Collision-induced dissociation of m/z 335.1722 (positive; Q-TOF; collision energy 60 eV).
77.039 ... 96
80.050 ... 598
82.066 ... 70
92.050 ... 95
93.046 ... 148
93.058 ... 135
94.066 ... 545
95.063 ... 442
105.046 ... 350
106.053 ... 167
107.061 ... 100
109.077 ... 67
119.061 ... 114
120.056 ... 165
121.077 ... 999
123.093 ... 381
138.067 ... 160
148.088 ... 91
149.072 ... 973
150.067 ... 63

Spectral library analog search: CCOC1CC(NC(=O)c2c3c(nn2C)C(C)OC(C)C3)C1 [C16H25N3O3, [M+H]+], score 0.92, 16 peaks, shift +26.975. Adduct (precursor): [M+H]+. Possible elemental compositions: C13H23FN4O5 (-1.0 ppm), C16H22N4O4 (+2.4 ppm), C15H27ClN2O4 (-3.0 ppm), C12H26F3N2O3P (+4.8 ppm), C16H22F4N2O (-5.7 ppm); 34 CHNOPSFCl formulas within 10 ppm. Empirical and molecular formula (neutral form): C16H22N4O4. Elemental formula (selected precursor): C16H23N4O4+. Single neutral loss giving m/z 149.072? C8H14N2O3. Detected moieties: amide, methoxy, pyrazole. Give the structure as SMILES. c12c(nn(C)c1C(=O)NCc1conc1COC)C(C)OC(C)C2.
